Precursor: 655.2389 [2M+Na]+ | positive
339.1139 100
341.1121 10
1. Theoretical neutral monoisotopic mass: 316.1245
2. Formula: C17H20N2O2S
3. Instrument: Bruker timsTOF Pro 2
4. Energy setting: 60 eV
5. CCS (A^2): 248.0
